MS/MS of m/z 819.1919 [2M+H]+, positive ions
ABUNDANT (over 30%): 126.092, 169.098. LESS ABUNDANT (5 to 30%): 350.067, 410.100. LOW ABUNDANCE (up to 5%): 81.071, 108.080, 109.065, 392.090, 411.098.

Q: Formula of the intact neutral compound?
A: C15H18F3N3O5S
Q: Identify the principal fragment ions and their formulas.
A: 126.092 C7H12NO+
Q: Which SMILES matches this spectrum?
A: NC(=O)NC(=O)C1CCC(NS(=O)(=O)c2cccc(OC(F)(F)F)c2)CC1
Q: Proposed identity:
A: {4-[3-(trifluoromethoxy)benzenesulfonamido]cyclohexanecarbonyl}urea
Q: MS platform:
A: Bruker timsTOF Pro 2
Q: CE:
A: 40 eV
Q: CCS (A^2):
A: 266.6
